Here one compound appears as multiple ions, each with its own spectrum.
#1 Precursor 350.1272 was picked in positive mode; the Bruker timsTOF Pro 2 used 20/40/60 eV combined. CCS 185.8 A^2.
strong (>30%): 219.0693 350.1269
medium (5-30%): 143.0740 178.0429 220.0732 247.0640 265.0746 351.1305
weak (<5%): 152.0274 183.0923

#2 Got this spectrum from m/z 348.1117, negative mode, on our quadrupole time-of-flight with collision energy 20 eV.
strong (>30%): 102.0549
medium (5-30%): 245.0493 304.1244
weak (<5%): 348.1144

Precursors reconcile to 349.1199 from 350.1272 as [M+H]+; 349.1190 from 348.1117 as [M-H]-.
formula: C17H20ClN3O3
fragments: from the [M-H]- precursor, 304.1244 C16H19ClN3O-, 245.0493 C13H10ClN2O-, 102.0549 C4H8NO2-
smiles: CCN(CC(=O)O)C(=O)Cc1c(C)nn(-c2ccc(Cl)cc2)c1C
